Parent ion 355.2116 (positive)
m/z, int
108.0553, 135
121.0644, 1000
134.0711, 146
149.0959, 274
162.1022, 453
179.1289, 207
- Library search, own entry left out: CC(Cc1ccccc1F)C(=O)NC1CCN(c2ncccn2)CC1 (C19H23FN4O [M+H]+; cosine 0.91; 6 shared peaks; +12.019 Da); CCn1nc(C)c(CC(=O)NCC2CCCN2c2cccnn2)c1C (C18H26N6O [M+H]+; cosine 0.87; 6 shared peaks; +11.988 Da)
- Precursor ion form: [M+H]+
- Formulas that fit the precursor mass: C15H26F4N4O (+0.1 ppm), C17H30ClF3N2 (-1.8 ppm), C20H26N4O2 (-3.5 ppm); 21 CHNOPSFCl formulas within 5 ppm
- Elemental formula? C20H26N4O2
- Which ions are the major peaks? 179.1289 C9H15N4+, 162.1022 C9H12N3+, 149.0959 C10H13O+, 134.0711 C7H8N3+, 121.0644 C8H9O+
- What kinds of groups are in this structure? amide; methoxy; benzene ring; piperidine
- Name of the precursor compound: 2-(4-methoxyphenyl)-N-[1-(pyridazin-3-yl)piperidin-3-yl]butanamide
- Top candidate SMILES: CCC(C(=O)NC1CCCN(c2cccnn2)C1)c1ccc(OC)cc1
- Which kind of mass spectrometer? Orbitrap ID-X
- Which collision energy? NCE 60
